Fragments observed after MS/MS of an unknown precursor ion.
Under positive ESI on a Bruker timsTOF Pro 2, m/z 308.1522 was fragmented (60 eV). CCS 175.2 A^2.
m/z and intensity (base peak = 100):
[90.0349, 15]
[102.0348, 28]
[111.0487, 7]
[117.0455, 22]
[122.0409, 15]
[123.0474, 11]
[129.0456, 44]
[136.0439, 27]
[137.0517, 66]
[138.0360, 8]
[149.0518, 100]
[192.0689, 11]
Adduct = [M+H]+
Neutral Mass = 307.1445
Precursor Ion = C14H19FN5O2+
Fragments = 192.0689 C8H7FN5+, 138.0360 C7H5FNO+, 123.0474 C7H6FN+, 122.0409 C7H5FN+, 111.0487 C6H6FN+
Formula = C14H18FN5O2
Rdbe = 8
Groups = amide; benzene ring; aryl fluoride
Smiles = CCOCC(=O)Nc1ccc(-c2nnnn2C(C)C)c(F)c1
